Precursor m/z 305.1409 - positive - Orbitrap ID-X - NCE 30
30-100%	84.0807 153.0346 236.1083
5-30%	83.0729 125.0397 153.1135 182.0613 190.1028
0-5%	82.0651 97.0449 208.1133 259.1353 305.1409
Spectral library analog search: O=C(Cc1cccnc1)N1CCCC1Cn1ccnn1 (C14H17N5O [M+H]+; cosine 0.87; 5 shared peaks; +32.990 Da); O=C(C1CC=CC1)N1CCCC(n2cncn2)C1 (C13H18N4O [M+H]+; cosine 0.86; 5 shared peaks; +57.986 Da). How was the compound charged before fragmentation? [M+H]+. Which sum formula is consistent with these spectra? C15H17FN4O2. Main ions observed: 236.1083 C13H15FNO2+; 153.0346 C8H6FO2+; 84.0807 C5H10N+. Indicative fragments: 84.0807 = tetrahydropyridinium (piperidine type). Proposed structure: C1CCN(C(C(=O)O)c2ccccc2F)CC1n1cncn1.
